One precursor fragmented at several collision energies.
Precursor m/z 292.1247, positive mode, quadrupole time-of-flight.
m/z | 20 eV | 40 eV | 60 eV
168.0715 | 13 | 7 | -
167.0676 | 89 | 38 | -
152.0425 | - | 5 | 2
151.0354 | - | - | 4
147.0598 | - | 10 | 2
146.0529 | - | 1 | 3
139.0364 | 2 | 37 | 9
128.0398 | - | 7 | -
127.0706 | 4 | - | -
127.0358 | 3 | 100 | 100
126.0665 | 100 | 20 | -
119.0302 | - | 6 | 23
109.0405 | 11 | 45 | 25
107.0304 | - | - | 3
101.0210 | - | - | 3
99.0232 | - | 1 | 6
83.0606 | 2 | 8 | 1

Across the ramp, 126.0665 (C5H8N3O+) is the base peak at the low end and 127.0358 (C7H5F2+) at the high end.
Q: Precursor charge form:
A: [M+H]+
Q: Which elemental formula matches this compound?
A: C15H15F2N3O
Q: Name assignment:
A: N-[1-(2,4-difluorophenyl)cyclobutyl]-1-methyl-1H-pyrazole-4-carboxamide
Q: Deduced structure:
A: Cn1cc(C(=O)NC2(c3ccc(F)cc3F)CCC2)cn1
